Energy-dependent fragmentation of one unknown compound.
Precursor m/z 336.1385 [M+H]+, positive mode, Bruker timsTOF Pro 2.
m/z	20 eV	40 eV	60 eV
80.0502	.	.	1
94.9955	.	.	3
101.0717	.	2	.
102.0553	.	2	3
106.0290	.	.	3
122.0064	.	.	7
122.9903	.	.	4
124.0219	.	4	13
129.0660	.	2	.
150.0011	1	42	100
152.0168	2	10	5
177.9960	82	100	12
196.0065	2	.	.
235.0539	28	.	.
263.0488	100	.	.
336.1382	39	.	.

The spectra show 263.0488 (C12H11N2O3S+) as the strongest signal at low energy, with 150.0011 (C7H4NOS+) taking its place at high energy.
Q: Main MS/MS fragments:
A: 263.0488 C12H11N2O3S+, 235.0539 C11H11N2O2S+, 177.9960 C8H4NO2S+, 150.0011 C7H4NOS+, 124.0219 C6H6NS+
Q: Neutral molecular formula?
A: C16H21N3O3S
Q: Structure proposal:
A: CCN(CC(=O)NC(C)(C)C)C(=O)c1cnc(-c2ccco2)s1
